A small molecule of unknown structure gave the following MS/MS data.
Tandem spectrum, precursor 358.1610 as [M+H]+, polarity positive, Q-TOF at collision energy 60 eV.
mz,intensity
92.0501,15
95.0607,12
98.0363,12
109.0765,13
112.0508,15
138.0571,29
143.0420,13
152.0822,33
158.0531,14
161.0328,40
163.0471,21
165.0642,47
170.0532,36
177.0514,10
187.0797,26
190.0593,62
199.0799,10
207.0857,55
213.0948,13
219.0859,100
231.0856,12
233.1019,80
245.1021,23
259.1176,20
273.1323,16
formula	C14H18F3N7O
smiles	CN(C)c1cc(C(F)(F)F)nc(N2CCCC(c3nc(=O)[nH][nH]3)C2)n1
name	5-{1-[4-(dimethylamino)-6-(trifluoromethyl)pyrimidin-2-yl]piperidin-3-yl}-2,3-dihydro-1H-1,2,4-triazol-3-one
